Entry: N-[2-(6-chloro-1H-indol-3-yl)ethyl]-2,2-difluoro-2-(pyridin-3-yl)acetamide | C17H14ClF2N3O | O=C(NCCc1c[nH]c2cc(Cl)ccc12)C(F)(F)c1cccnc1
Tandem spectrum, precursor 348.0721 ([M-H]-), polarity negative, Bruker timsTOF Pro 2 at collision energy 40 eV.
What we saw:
219.0359(0.08) 171.0378(0.10) [C7H5F2N2O-] 151.0304(0.34) 131.0251(0.33) [C7H3N2O-] 128.0318(1.00) [C6H4F2N-]
Collision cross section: 193.6
